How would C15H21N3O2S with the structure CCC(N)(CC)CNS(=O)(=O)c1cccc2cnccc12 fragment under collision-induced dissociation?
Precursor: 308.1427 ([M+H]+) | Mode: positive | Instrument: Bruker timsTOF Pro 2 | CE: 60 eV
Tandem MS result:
strong (>30%): 101.0389 128.0501 [C9H6N+]
medium (5-30%): 75.0237 77.0388 [C6H5+] 116.0500
weak (<5%): 74.0153 102.0348 127.0421 [C9H5N+] 146.0588 209.0373 [C9H9N2O2S+]
